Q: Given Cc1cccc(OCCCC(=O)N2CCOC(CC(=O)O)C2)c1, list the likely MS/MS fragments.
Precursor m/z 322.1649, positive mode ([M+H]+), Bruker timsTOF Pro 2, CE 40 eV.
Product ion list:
medium (5-30%): [85.0288 86.0606 88.0396 112.0762 128.0711]
tall (>30%): [130.0868 214.1081]
CCS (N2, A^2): 181.1
